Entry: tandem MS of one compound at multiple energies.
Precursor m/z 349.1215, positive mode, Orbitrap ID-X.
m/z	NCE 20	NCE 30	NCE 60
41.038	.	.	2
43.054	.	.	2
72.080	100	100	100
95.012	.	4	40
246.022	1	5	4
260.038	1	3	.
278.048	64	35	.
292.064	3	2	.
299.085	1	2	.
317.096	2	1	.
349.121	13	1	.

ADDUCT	[M+H]+
FRAGMENTS	278.048 C13H12NO4S+; 95.012 C5H3O2+; 72.080 C4H10N+
FORMULA	C17H20N2O4S
SMILES	COC(=O)c1c(NC(=O)c2ccco2)sc2c1CCN(C(C)C)C2
